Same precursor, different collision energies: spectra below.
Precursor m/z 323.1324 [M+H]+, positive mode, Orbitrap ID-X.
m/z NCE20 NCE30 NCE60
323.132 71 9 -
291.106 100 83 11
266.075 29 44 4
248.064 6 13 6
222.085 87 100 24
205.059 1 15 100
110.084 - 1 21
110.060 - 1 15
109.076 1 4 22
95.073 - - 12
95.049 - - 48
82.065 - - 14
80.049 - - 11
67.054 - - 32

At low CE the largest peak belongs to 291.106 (C11H14F3N4O2+); by high CE, 205.059 (C8H8F3N2O+) is largest.
1. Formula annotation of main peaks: 291.106 C11H14F3N4O2+, 248.064 C9H9F3N3O2+, 222.085 C8H11F3N3O+, 205.059 C8H8F3N2O+, 110.084 C6H10N2+, 110.060 C6H8NO+, 109.076 C6H9N2+, 95.049 C6H7O+
2. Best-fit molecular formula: C12H17F3N4O3
3. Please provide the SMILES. COCCNC(=O)N1CCC(c2nnc(C(F)(F)F)o2)CC1
